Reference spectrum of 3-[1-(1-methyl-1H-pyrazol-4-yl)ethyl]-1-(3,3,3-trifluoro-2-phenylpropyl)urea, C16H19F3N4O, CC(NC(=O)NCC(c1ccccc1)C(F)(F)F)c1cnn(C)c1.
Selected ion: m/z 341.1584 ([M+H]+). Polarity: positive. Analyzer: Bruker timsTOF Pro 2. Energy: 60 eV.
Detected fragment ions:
Big peaks [30-100%] | 109.077 / 83.061 [C4H7N2+]
Mid-size peaks [5-30%] | 152.083 [C7H10N3O+] / 109.045 / 82.066 / 70.030 [C3H4NO+] / 68.050 / 67.043
Small peaks [0-5%] | 94.053 [C5H6N2+] / 93.046 / 81.046 / 80.050
CCS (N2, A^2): 179.7
